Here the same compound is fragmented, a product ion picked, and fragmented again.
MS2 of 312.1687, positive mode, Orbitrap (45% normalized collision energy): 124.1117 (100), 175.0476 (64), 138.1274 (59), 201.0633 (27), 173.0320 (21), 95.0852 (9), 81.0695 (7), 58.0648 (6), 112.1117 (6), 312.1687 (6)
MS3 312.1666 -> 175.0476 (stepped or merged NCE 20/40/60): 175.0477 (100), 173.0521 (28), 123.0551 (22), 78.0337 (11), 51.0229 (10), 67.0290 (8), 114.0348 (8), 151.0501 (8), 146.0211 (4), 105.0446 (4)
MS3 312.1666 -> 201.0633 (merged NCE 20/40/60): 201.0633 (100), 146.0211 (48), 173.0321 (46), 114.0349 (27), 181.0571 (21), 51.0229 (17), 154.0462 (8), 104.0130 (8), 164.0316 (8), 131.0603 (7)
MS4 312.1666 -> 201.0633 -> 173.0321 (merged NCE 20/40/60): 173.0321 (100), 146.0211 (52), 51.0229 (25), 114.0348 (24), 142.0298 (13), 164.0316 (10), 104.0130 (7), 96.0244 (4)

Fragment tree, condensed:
C16H21F3N3+ -(C9H15N)-> C7H6F3N2+
C16H21F3N3+ -(C7H13N)-> C9H8F3N2+ -(C2H4)-> C7H4F3N2+
1. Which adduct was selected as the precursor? [M+H]+
2. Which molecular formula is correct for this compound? C16H20F3N3
3. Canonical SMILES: FC(F)(F)c1cc(N2CC(N3CC4CCCC4C3)C2)ccn1
